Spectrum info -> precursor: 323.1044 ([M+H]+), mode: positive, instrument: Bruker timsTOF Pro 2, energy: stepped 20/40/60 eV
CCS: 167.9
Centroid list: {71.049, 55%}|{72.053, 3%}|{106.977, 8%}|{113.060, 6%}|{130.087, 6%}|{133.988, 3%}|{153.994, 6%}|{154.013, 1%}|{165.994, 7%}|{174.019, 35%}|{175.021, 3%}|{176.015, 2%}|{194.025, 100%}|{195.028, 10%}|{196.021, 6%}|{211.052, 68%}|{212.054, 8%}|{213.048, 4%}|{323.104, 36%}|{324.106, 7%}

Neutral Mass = 322.0963
Precursor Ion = C13H18F3N2O2S+
Fragments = 211.052 C7H10F3N2S+; 194.025 C7H7F3NS+; 165.994 C5H3F3NS+; 153.994 C4H3F3NS+; 71.049 C4H7O+
Formula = C13H17F3N2O2S
Rdbe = 5
Groups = amide; thiazole; trifluoromethyl
Smiles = CCC(NC(=O)CC1CCCO1)c1nc(C(F)(F)F)cs1
